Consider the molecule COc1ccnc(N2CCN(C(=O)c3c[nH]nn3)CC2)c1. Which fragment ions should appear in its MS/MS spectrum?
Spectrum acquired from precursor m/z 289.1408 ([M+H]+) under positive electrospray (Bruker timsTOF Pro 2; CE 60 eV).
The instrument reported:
<mz>108.045 137.071 151.086 93.021 134.047 149.071 108.069</mz>
<i>1000 293 262 240 230 221 197</i>
<assignment>"C6H6NO+" "C7H9N2O+" "C8H11N2O+" "C3HN4+" "C5H4N5+" "C8H9N2O+" "C6H8N2+"</assignment>
